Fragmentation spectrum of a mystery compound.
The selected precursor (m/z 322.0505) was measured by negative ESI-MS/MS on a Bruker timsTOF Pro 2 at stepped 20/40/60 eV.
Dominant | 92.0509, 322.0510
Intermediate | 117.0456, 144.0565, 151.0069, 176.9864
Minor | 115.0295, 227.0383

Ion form [M-H]-; neutral M computed as 322.0505 + 1.0073 = 323.0578.
For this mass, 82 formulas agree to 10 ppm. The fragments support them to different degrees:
C8H12Cl2FN9 +0.3 ppm, 100%
C9H9F4N7S +0.5 ppm, 100%
C16H10ClN5O +1.2 ppm, 100%
Equally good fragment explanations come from C16H10ClN5O and C8H12Cl2FN9. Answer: C16H10ClN5O, with +1.2 ppm error and RDBE 14.
Main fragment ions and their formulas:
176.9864 C8H2ClN2O-, loss of C8H7N3
151.0069 C7H4ClN2-, loss of C9H5N3O
144.0565 C8H6N3-, loss of C8H3ClN2O
117.0456 C7H5N2-, loss of C9H4ClN3O
115.0295 C7H3N2-, loss of C9H6ClN3O
92.0509 C6H6N-, loss of C10H3ClN4O
Bond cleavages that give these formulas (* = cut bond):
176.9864 *C(=O)Nc1ccc(C#N)c(Cl)c1
151.0069 *Nc1ccc(C#N)c(Cl)c1
144.0565 *c1cnn(-c2ccccc2)n1
117.0456 *Nc1ccc(C#N)c(*)c1
Confirmed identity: N-(3-chloro-4-cyanophenyl)-2-phenyl-2H-1,2,3-triazole-4-carboxamide, C16H10ClN5O, N#Cc1ccc(NC(=O)c2cnn(-c3ccccc3)n2)cc1Cl
